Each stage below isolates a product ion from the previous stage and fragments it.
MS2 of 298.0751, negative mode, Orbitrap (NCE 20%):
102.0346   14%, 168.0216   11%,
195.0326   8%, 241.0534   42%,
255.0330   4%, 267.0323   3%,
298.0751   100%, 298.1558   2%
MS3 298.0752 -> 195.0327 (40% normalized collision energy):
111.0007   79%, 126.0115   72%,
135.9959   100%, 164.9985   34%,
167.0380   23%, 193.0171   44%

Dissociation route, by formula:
C16H13ClN3O- -(C7H5N)-> C9H8ClN2O-
What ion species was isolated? [M-H]-. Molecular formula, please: C16H14ClN3O. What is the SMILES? CNC(=O)c1cc(Cl)ccc1NCc1ccc(C#N)cc1.
